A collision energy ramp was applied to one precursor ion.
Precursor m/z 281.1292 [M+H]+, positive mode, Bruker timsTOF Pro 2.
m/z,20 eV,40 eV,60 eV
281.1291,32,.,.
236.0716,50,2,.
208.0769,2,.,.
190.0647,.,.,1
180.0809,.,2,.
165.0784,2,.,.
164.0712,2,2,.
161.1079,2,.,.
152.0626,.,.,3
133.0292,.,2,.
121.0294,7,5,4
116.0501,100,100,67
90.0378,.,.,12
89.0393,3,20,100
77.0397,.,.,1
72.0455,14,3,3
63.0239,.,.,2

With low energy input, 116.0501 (C8H6N+) is the prominent product ion; with high energy input, 89.0393 (C7H5+) is.
{"fragments": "236.0716 C15H10NO2+; 116.0501 C8H6N+; 89.0393 C7H5+; 72.0455 C3H6NO+", "formula": "C17H16N2O2", "smiles": "CN(C)C(=O)c1ccccc1OCc1cccc(C#N)c1"}
